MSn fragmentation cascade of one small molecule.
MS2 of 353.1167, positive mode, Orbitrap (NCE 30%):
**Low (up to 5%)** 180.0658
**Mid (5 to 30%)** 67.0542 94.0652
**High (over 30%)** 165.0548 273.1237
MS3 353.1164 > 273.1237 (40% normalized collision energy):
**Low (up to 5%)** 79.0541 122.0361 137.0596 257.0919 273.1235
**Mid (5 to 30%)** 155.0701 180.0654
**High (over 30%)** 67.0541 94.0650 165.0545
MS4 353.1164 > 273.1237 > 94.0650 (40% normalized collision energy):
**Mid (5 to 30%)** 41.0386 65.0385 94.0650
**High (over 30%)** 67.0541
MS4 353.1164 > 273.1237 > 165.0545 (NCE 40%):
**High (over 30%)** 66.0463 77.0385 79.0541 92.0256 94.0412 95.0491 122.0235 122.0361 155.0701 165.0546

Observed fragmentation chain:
C16H21N2O5S+ -(CH4O2S)-> C15H17N2O3+
Adduct	[M+H]+
Formula	C16H20N2O5S
Smiles	COc1ccc(-c2nc(C3(S(C)(=O)=O)CCCC3)no2)cc1OC
